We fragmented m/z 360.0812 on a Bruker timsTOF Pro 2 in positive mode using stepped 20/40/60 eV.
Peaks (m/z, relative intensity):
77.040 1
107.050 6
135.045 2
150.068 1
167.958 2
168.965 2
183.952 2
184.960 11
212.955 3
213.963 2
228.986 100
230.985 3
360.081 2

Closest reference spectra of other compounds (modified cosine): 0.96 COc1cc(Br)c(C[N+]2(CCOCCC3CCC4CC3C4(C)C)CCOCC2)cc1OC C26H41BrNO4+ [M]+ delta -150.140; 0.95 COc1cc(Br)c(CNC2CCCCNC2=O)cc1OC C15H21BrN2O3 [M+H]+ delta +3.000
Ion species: [M+H]+
Mass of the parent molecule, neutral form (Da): 359.0732
Which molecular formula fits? C15H22BrNO4
Annotated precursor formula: C15H23BrNO4+
What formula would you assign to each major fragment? 228.986 C9H10BrO2+, 184.960 C7H6BrO+, 107.050 C7H7O+
List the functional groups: alcohol; methoxy; secondary amine; benzene ring; aryl bromide
Structure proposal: COc1cc(Br)c(CNCC2(O)CCOCC2)cc1OC
Compound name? 4-({[(2-bromo-4,5-dimethoxyphenyl)methyl]amino}methyl)oxan-4-ol
